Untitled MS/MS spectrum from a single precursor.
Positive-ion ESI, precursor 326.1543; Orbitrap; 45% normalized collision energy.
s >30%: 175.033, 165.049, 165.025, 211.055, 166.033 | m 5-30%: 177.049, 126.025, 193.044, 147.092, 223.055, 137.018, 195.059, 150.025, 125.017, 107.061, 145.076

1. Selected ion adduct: [M+H]+
2. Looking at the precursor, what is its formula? C15H24N3O3S+
3. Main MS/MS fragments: 211.055 C9H11N2O2S+; 177.049 C9H9N2S+; 175.033 C9H7N2S+; 165.049 C8H9N2S+; 126.025 C5H6N2S+
4. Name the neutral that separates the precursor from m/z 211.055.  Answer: C6H13NO
5. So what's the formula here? C15H23N3O3S
6. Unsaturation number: 6
7. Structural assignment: O=S(=O)(c1cccnc1N1CCC(CO)C1)N1CCCCC1
